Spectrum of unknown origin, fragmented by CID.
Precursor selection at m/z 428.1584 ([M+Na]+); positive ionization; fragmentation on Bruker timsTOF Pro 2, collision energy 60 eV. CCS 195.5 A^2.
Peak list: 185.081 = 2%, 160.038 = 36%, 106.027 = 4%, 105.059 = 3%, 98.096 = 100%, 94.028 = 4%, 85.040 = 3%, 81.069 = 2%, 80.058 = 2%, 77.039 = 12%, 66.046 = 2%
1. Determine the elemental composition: C23H23N3O4
2. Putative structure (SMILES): CC(C)(C(=O)Nc1ccccc1)N(C(=O)CN1C(=O)c2ccccc2C1=O)C1CC1
3. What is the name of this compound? 2-[N-cyclopropyl-2-(1,3-dioxo-2,3-dihydro-1H-isoindol-2-yl)acetamido]-2-methyl-N-phenylpropanamide
